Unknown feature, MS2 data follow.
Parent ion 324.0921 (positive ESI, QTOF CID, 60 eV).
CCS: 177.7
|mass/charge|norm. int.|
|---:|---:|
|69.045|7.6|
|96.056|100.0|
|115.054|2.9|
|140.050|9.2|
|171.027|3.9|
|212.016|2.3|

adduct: [M+H]+
formula: C16H13N5OS
groups: benzene ring; thiophene; pyrimidine
smiles: Cn1ncnc1Cn1cnc2cc(-c3ccccc3)sc2c1=O
